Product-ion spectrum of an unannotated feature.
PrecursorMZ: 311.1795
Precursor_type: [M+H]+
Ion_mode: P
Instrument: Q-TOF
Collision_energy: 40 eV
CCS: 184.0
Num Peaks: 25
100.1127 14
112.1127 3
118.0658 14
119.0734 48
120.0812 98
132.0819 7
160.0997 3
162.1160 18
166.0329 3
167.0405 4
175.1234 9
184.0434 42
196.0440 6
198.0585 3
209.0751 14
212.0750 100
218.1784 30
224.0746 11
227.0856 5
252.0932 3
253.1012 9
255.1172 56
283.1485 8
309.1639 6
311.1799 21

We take [M+H]+, so the intact neutral weighs 311.1795 - 1.0073 = 310.1722 Da.
At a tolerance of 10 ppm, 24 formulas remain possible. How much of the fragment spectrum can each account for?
C9H26N8S2 +0.1 ppm, 36%
C14H20F2N6 +1.5 ppm, 94%
C16H26N2O2S +2.3 ppm, 99%
C9H23FN8OS +7.3 ppm, 29%
C16H23FN2O3 +9.5 ppm, 46%
Best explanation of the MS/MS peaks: C16H26N2O2S (+2.3 ppm, RDBE 5).
Main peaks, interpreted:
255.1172 C12H19N2O2S+, loss of butene (C4H8)
218.1784 C14H22N2+, loss of C2H5O2S
212.0750 C10H14NO2S+, loss of C6H13N
209.0751 C10H13N2OS+, loss of C6H14O
184.0434 C8H10NO2S+, loss of C8H17N
162.1160 C10H14N2+, loss of C6H13O2S
120.0812 C8H10N+, loss of C8H17NO2S
119.0734 C8H9N+, loss of C8H18NO2S
118.0658 C8H8N+, loss of C8H19NO2S
Substructure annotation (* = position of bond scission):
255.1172 *N1CCN(c2ccc(S(=O)(=O)CC)cc2)CC1
218.1784 *c1ccc(N2CCN(CC(C)C)CC2)cc1
184.0434 *N(*)c1ccc(S(=O)(=O)CC)cc1
162.1160 *c1ccc(N2CCN(*)CC2)cc1
The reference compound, CCS(=O)(=O)c1ccc(N2CCN(CC(C)C)CC2)cc1, has the formula C16H26N2O2S.
